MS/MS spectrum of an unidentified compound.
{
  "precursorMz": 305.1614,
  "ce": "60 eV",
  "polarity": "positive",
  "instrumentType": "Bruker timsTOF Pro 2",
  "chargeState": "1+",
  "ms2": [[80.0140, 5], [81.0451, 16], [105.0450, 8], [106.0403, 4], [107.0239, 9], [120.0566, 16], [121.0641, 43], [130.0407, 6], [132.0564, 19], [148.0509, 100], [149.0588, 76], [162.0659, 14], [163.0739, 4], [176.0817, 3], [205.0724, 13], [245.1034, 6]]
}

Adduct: [M+H]+
Formula: C15H20N4O3
Smiles: CCC1C(CO)CCN1C(=O)c1cc(=O)[nH]c2ncn(C)c12
Name: 7-[2-ethyl-3-(hydroxymethyl)pyrrolidine-1-carbonyl]-1-methyl-1H,4H,5H-imidazo[4,5-b]pyridin-5-one
